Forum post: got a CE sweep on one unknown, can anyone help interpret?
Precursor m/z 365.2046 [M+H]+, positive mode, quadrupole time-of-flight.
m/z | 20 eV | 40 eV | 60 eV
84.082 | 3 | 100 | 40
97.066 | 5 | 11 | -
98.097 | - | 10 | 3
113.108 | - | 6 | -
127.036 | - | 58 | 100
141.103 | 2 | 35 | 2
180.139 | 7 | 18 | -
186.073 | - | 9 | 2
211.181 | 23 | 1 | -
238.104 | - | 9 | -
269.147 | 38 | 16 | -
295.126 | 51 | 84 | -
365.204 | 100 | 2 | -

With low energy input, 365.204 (C20H27F2N2O2+) is the prominent product ion; with high energy input, 127.036 (C7H5F2+) is.
Fragments: 295.126 C15H17F2N2O2+; 269.147 C14H19F2N2O+; 211.181 C12H23N2O+; 180.139 C11H18NO+; 141.103 C7H13N2O+; 127.036 C7H5F2+; 98.097 C6H12N+; 97.066 C6H9O+
Formula: C20H26F2N2O2
Name: N-[1-(2-cyclopropylpropanoyl)piperidin-3-yl]-2-(3,4-difluorophenyl)-N-methylacetamide
Smiles: CC(C(=O)N1CCCC(N(C)C(=O)Cc2ccc(F)c(F)c2)C1)C1CC1
